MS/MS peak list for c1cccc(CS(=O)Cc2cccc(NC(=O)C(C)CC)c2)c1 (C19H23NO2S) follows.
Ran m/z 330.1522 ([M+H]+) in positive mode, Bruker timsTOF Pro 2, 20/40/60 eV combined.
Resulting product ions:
BIG PEAKS (> 30 %): 91.0546, 190.1232. MID-SIZE PEAKS (5–30 %): 79.0543, 105.0704, 106.0656, 162.1282, 196.1126, 280.1699, 330.1520. SMALL PEAKS (≤ 5 %): 77.0386, 145.1017, 147.1147.
